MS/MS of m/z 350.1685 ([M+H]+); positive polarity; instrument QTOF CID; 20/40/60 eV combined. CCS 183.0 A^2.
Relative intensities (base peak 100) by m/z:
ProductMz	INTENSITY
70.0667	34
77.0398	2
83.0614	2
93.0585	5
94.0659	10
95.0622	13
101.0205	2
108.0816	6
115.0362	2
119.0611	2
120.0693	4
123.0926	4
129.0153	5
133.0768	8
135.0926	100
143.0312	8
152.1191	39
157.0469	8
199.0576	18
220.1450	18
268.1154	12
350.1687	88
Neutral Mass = 349.1602
Precursor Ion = C18H22F2N3O2+
Fragments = 268.1154 C14H16F2NO2+, 199.0576 C10H9F2O2+, 157.0469 C8H7F2O+, 143.0312 C7H5F2O+, 70.0667 C4H8N+
Diagnostic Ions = 70.0667 = pyrrolinium (proline/pyrrolidine immonium)
Formula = C18H21F2N3O2
Rdbe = 9
Groups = amide, benzene ring, pyrrolidine, pyrazole, aryl fluoride
Smiles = Cn1cc(C2CCCN2C(=O)CCCOc2ccc(F)cc2F)cn1
